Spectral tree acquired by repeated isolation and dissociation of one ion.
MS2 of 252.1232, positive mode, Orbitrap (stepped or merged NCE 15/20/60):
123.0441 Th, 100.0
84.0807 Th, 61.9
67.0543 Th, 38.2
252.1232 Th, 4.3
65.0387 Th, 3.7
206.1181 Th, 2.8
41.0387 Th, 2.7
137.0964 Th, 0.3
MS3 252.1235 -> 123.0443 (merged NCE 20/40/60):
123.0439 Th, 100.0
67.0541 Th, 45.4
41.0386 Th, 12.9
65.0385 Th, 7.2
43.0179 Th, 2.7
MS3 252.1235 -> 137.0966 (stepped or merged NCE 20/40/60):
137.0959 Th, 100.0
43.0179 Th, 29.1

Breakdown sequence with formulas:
C13H18NO4+ -(C6H11NO2)-> C7H7O2+
ADDUCT	[M+H]+
FORMULA	C13H17NO4
SMILES	O=C(c1cc(C)c(C)o1)N(C1CC1)C(C)C(=O)O
